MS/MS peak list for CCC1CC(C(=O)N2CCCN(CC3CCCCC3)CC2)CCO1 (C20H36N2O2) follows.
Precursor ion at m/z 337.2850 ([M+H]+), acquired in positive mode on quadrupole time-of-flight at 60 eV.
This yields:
67.0542 : 0.32 (C5H7+); 69.0706 : 0.08 (C5H9+); 72.0804 : 0.23 (C4H10N+); 77.0388 : 0.12 (C6H5+); 84.0814 : 0.08 (C5H10N+); 91.0536 : 0.09 (C7H7+); 93.0696 : 0.16 (C7H9+); 95.0858 : 1.00 (C7H11+); 97.1012 : 0.29 (C7H13+); 101.1078 : 0.22 (C5H13N2+); 126.1270 : 0.13 (C8H16N+); 140.1438 : 0.24 (C9H18N+); 141.0908 : 0.17 (C8H13O2+); 154.1596 : 0.09 (C10H20N+); 169.1696 : 0.16 (C10H21N2+); 197.2015 : 0.28 (C12H25N2+)
CCS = 187.4
